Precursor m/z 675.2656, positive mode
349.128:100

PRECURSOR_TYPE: [2M+Na]+. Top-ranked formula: C17H18N4O3. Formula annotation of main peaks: 349.128 C17H18N4NaO3+. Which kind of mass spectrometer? Bruker timsTOF Pro 2. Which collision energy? 20/40/60 eV combined. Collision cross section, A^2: 263.2.
